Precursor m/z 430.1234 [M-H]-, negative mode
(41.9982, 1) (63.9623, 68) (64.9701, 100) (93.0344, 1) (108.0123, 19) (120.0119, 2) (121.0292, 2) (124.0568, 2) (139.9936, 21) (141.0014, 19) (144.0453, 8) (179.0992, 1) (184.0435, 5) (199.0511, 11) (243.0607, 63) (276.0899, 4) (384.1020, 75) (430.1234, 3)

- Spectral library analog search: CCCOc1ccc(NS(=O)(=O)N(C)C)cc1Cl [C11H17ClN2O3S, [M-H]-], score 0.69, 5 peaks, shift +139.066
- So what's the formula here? C21H22FN3O4S
- For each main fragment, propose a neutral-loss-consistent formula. 384.1020 C19H18N3O4S-; 64.9701 HO2S-; 63.9623 O2S-
- Moieties: amide, aniline nitrogen, sulfonamide, benzene ring, piperazine, furan, aryl fluoride
- What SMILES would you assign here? O=C(NCCS(=O)(=O)N1CCN(c2ccccc2F)CC1)c1cc2ccccc2o1
- Instrument: Orbitrap ID-X, MSn scans merged into one pseudo-MS2
- CE: NCE 20/30/40/60 merged
